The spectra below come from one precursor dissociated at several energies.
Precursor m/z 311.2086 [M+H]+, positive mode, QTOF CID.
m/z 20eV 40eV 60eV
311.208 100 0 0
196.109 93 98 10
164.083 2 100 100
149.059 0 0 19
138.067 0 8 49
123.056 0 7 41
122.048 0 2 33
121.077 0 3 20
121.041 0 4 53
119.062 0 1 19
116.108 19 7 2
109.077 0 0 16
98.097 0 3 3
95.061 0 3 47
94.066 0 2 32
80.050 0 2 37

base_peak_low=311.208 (C15H27N4O3+); base_peak_high=164.083 (C8H10N3O+)
Which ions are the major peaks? 196.109 C9H14N3O2+, 164.083 C8H10N3O+, 138.067 C6H8N3O+, 123.056 C6H7N2O+, 122.048 C6H6N2O+, 121.077 C7H9N2+, 121.041 C6H5N2O+, 119.062 C7H7N2+. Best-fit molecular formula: C15H26N4O3. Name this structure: N-[1-(2-methoxyethyl)-3,5-dimethyl-1H-pyrazol-4-yl]-2-methyl-1,4-oxazepane-4-carboxamide. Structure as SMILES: COCCn1nc(C)c(NC(=O)N2CCCOC(C)C2)c1C.
